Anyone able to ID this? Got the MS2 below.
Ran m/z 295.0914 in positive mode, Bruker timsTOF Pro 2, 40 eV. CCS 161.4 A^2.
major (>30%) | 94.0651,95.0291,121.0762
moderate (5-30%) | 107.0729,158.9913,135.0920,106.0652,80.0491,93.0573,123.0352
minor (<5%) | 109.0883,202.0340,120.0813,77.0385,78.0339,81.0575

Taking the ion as [M+H]+, the neutral mass is 295.0914 - 1.0073 = 294.0841 Da.
My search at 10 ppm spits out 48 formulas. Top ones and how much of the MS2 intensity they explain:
C14H15FN2O2S +1.0 ppm, 100%
C7H15FN8S2 -1.3 ppm, 100%
C11H14ClF3N4 -6.1 ppm, 100%
While C14H15FN2O2S and C7H15FN8S2 explain an equal share of the peaks, the assignment goes to C14H15FN2O2S (+1.0 ppm, RDBE 8).
Peak-by-peak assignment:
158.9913 C6H4FO2S+, loss of C8H12N2
135.0920 C8H11N2+, loss of C6H5FO2S
121.0762 C7H9N2+, loss of C7H7FO2S
107.0729 C7H9N+, loss of C7H7FNO2S
106.0652 C7H8N+, loss of C7H8FNO2S
95.0291 C6H4F+, loss of C8H12N2O2S
94.0651 C6H8N+, loss of C8H8FNO2S
93.0573 C6H7N+, loss of C8H9FNO2S
80.0491 C5H6N+, loss of C9H10FNO2S
ID: CC1c2cccn2CCN1S(=O)(=O)c1ccc(F)cc1  FORMULA: C14H15FN2O2S
